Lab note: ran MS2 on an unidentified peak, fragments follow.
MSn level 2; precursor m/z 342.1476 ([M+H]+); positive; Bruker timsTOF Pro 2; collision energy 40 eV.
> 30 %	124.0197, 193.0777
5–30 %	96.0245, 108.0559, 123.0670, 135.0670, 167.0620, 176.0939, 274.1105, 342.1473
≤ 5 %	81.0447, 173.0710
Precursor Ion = C16H17FN7O+
Fragments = 193.0777 C10H10FN2O+, 167.0620 C8H8FN2O+, 135.0670 C6H7N4+, 124.0197 C6H3FNO+, 96.0245 C5H3FN+
Formula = C16H16FN7O
Rdbe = 12
Smiles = Cc1nc2cncc(N3CCN(C(=O)c4ccncc4F)CC3)n2n1
